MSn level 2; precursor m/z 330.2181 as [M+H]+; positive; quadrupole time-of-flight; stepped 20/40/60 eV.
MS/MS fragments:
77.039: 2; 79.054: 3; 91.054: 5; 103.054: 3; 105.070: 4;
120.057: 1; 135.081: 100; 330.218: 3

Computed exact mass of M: 329.2103
Candidate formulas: C19H27N3O2 (+1.5 ppm), C17H32NO3P (-3.5 ppm), C17H26F3N3 (+8.9 ppm), C14H25F2N7 (-9.5 ppm), C15H23N9 (+9.7 ppm); 19 CHNOPSFCl formulas within 10 ppm
Elemental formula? C19H27N3O2
Identify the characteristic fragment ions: 91.054 = benzyl/tropylium, 77.039 = phenyl
Which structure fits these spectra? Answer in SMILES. COc1ccc(CN2CCCC(c3noc(C(C)C)n3)C2)c(C)c1
Best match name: 1-[(4-methoxy-2-methylphenyl)methyl]-3-[5-(propan-2-yl)-1,2,4-oxadiazol-3-yl]piperidine
